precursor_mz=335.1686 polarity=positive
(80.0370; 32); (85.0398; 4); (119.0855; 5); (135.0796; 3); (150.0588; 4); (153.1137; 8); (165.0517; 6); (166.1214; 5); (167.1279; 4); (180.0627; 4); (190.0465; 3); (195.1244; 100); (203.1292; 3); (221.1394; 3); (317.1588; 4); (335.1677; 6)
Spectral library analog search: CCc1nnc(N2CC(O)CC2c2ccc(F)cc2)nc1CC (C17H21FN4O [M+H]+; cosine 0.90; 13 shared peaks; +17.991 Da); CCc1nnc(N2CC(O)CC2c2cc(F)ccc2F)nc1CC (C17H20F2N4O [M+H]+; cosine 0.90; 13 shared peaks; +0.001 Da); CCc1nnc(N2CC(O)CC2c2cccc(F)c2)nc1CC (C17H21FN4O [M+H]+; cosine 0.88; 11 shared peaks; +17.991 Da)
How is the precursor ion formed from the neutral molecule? [M+H]+
Write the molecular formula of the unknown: C17H20F2N4O
Formula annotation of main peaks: 317.1588 C17H19F2N4+; 195.1244 C9H15N4O+; 167.1279 C8H15N4+; 165.0517 C10H7F2+; 153.1137 C7H13N4+
Neutral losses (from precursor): H2O (water) to 317.1588
Structure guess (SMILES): C1(c2ccc(F)c(F)c2)CC(O)CN1c1nnc(CC)c(CC)n1
Which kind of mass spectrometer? Bruker timsTOF Pro 2
Energy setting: 40 eV
Collision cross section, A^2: 177.7
